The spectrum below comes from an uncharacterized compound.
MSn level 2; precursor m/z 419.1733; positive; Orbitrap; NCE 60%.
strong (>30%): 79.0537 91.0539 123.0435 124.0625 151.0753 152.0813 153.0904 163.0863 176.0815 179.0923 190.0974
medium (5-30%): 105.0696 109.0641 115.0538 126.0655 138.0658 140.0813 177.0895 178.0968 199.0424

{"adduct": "[M+H]+", "neutral_mass": "418.1675", "precursor_ion": "C20H27N4O4S+", "fragments": "190.0974 C10H12N3O+; 176.0815 C9H10N3O+; 163.0863 C9H11N2O+; 152.0813 C7H10N3O+; 140.0813 C6H10N3O+; 126.0655 C5H8N3O+; 91.0539 C7H7+; 79.0537 C6H7+", "formula": "C20H26N4O4S", "rdbe": "10", "smiles": "CCOc1ccc(S(=O)(=O)N2CC3CN(c4nccc(OC)n4)CC3C2)cc1C"}
